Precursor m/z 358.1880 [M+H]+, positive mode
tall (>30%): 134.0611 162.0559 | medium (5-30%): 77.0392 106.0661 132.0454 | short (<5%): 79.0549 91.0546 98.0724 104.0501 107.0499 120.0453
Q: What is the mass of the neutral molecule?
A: 357.1801
Q: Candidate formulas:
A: C15H24FN5O4 (-1.4 ppm), C17H31Cl2F2N (+1.6 ppm), C18H23N5O3 (+1.8 ppm), C18H28FNO3S (+9.3 ppm); 46 CHNOPSFCl formulas within 10 ppm
Q: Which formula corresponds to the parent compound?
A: C18H23N5O3
Q: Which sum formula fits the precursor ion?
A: C18H24N5O3+
Q: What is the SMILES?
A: c1nnc(CC2(O)CCCN(Cc3ccc4c(c3)NC(=O)CO4)C2)n1C
Q: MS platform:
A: Bruker timsTOF Pro 2
Q: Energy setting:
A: 60 eV
Q: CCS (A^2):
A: 185.3
